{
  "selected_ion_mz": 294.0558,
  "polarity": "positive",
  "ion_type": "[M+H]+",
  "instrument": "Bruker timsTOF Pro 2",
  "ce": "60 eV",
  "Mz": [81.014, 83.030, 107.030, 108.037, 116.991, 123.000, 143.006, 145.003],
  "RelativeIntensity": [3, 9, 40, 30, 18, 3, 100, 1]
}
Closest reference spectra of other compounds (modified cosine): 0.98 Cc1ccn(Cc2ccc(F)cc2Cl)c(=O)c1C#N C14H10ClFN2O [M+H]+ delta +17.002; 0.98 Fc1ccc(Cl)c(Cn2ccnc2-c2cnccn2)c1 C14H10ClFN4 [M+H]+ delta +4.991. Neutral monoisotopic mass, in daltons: 293.0480. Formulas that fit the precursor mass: C12H9ClFN5O (+1.9 ppm), C8H15F3NO3PS (+7.8 ppm), C6H14Cl2FN5O3 (+9.4 ppm); 60 CHNOPSFCl formulas within 10 ppm. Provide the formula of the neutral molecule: C12H9ClFN5O. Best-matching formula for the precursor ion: C12H10ClFN5O+. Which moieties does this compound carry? benzene ring; pyrazole; aryl fluoride; aryl chloride. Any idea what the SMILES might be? Cn1ncc2c(=O)n(Cc3c(F)cccc3Cl)nnc21. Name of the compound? 3-[(2-chloro-6-fluorophenyl)methyl]-7-methyl-3H,4H,7H-pyrazolo[3,4-d][1,2,3]triazin-4-one.
